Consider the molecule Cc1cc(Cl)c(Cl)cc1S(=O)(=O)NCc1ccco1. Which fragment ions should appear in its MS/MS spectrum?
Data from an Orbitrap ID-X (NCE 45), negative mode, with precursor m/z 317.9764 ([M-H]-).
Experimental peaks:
#Product m/z;abundance;ion
63.962;21;O2S-
64.970;100;HO2S-
158.977;77;C7H5Cl2-
160.006;12;C5H6NO3S-
173.988;17;
222.938;28;C7H5Cl2O2S-
317.977;8;
